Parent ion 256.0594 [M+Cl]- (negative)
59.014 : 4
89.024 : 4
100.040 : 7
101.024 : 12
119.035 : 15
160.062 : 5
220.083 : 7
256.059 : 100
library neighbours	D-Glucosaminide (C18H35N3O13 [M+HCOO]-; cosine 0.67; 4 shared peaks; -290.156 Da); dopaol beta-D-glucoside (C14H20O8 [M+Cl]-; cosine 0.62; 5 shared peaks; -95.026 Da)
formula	C8H15NO6
fragments	220.083 C8H14NO6-; 160.062 C6H10NO4-; 119.035 C4H7O4-; 101.024 C4H5O3-; 100.040 C4H6NO2-
smiles	CC(=O)NC(C=O)C(O)C(O)C(O)CO
instrument	Orbitrap ID-X
collision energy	15% (normalized)
